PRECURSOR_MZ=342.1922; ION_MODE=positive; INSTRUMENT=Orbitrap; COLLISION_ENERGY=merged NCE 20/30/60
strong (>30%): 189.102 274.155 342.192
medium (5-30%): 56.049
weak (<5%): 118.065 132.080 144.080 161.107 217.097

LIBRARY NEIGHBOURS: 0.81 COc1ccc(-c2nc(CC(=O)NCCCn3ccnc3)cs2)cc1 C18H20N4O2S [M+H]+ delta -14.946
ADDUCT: [M+H]+
CANDIDATE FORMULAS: C18H23N5O2 (-0.7 ppm), C13H24ClN9 (+1.8 ppm), C13H23F4N5O (+3.1 ppm); 15 CHNOPSFCl formulas within 5 ppm
FORMULA: C18H23N5O2
PRECURSOR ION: C18H24N5O2+
FRAGMENTS: 274.155 C15H20N3O2+; 189.102 C11H13N2O+; 144.080 C10H10N+; 56.049 C3H6N+
GROUPS: amide; urea; benzene ring; imidazole
SMILES: Cc1ccc(N2CCN(CC(=O)NCCCn3ccnc3)C2=O)cc1
